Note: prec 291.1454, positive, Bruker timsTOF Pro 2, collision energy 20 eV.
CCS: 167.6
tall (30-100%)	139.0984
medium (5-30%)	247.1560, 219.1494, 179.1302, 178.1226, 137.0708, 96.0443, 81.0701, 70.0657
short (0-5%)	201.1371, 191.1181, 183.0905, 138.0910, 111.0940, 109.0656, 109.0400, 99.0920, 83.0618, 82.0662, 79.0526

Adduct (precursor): [M+H]+
Monoisotopic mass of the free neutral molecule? 290.1379
Q: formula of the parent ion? C14H19N4O3+
Label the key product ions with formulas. 247.1560 C13H19N4O+; 179.1302 C9H15N4+; 178.1226 C11H16NO+; 139.0984 C6H11N4+; 109.0656 C7H9O+; 96.0443 C5H6NO+; 81.0701 C6H9+; 70.0657 C4H8N+
Identify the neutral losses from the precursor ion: CO2 (carbon dioxide) to 247.1560
Formula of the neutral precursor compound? C14H18N4O3
Q: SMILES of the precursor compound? O=C(O)c1cn(C2CCN(C(=O)C3CC=CCC3)C2)nn1
